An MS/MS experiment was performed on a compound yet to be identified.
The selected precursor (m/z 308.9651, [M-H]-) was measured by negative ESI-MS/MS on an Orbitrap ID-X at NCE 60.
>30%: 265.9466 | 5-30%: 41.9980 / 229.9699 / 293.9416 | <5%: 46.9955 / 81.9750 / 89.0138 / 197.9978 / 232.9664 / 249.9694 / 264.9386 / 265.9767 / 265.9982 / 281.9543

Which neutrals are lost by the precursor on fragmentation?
CH3 (a methyl radical) to 293.9416
Suggest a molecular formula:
C13H8Cl2N2OS
Output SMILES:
CSc1cc(-c2ccc(Cl)cc2Cl)[nH]c(=O)c1C#N
